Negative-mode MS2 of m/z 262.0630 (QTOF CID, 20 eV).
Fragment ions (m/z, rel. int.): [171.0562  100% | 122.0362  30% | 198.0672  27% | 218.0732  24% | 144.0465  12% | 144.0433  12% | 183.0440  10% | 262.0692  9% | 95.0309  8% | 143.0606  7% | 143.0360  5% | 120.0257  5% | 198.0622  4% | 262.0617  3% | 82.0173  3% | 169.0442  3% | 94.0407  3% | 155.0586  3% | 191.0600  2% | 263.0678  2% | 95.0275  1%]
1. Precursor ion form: [M-H]-
2. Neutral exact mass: 263.0706
3. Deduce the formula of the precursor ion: C12H9FN3O3-
4. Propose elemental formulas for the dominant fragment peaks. 218.0732 C11H9FN3O-; 198.0672 C11H8N3O-; 171.0562 C10H7N2O-; 122.0362 C5H4N3O-; 95.0309 C6H4F-
5. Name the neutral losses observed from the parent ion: CO2 (carbon dioxide) to 218.0732
6. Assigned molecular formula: C12H10FN3O3
7. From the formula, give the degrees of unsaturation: 9
8. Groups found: carboxylic acid; amide; benzene ring; pyrazole; aryl fluoride
9. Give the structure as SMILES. O=C(O)Cn1cc(NC(=O)c2ccccc2F)cn1
